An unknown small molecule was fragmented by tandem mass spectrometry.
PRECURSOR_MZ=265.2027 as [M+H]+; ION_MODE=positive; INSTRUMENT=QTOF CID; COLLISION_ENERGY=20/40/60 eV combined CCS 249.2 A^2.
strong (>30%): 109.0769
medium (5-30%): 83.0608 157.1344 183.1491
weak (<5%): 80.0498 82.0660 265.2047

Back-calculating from [M+H]+, 265.2027 - 1.0073 yields a neutral mass of 264.1954 Da.
Exam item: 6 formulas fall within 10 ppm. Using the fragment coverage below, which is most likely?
C14H24N4O +1.6 ppm, 100%
C11H25FN4O2 -2.8 ppm, 6%
C7H21FN10 +7.4 ppm, 26%
Fragments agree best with C14H24N4O, which has 5 rings plus double bonds and a +1.6 ppm error.
Interpretation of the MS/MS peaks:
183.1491 C10H19N2O+, loss of C4H6N2
157.1344 C8H17N2O+, loss of C6H8N2
109.0769 C6H9N2+, loss of C8H16N2O
83.0608 C4H7N2+, loss of C10H18N2O
82.0660 C5H8N+, loss of C9H17N3O
Structural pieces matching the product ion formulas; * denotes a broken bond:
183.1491 *C(C)NC(=O)NC1CCC(C)CC1
157.1344 *NC(=O)NC1CCC(C)CC1
109.0769 *C(C)c1cnn(C)c1
83.0608 *c1cnn(C)c1
Record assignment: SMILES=CC1CCC(NC(=O)NC(C)c2cnn(C)c2)CC1; formula=C14H24N4O
